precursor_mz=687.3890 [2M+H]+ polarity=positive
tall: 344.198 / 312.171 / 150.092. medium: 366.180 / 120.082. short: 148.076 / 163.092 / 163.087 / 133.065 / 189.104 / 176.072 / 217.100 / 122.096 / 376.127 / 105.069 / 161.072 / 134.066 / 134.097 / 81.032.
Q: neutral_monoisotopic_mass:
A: 343.1896
Q: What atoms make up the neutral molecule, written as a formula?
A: C19H25N3O3
Q: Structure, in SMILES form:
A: C(OC)c1ccc(C2CCCN2C(=O)NC(CC)c2ccncc2)o1
Q: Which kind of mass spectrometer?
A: Bruker timsTOF Pro 2
Q: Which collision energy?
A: stepped 20/40/60 eV
Q: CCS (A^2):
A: 260.2
